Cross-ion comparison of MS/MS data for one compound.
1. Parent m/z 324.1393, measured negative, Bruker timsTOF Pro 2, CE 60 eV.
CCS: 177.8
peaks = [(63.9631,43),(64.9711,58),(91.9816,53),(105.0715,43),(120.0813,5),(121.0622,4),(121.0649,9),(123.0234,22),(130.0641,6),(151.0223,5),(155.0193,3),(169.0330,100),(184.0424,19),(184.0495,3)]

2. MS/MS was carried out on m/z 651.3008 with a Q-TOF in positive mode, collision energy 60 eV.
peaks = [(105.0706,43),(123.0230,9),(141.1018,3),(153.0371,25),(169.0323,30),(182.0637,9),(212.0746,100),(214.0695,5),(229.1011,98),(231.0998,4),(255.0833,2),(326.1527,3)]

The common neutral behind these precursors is 325.1466 from 324.1393 as [M-H]-, 325.1468 from 651.3008 as [2M+H]+.
- Based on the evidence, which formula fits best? C15H23N3O3S
- Identify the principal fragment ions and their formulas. from the [M-H]- precursor, 169.0330 C8H9O2S-, 105.0715 C8H9-, 91.9816 CH2NO2S-, 64.9711 HO2S-, 63.9631 O2S-
- Which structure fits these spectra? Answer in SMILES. Cc1ccc(C)c(S(=O)(=O)NCCNC(=O)NCC2CC2)c1
- Library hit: 3-(cyclopropylmethyl)-1-[2-(2,5-dimethylbenzenesulfonamido)ethyl]urea
